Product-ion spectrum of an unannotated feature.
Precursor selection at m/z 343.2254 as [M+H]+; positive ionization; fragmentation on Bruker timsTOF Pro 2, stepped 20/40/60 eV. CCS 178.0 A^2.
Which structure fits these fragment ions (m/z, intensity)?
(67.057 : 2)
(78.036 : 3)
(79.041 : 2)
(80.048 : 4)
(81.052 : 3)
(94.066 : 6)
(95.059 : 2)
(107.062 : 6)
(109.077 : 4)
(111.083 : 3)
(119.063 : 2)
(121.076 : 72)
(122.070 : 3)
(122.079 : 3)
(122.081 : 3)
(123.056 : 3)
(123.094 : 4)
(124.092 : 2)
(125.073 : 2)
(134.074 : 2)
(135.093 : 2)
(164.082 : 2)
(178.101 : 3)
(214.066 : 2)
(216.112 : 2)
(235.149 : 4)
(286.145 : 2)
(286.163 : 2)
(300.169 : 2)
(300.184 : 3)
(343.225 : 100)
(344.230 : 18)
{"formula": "C18H26N6O", "groups": "amide; tertiary amine; aniline nitrogen; pyridine; pyrrolidine; imidazole", "smiles": "c1(N(C)CCC(=O)NC2CN(C)CC2c2cncn2C)ccncc1", "name": "3-[methyl(pyridin-4-yl)amino]-N-[(3S,4R)-1-methyl-4-(1-methyl-1H-imidazol-5-yl)pyrrolidin-3-yl]propanamide"}
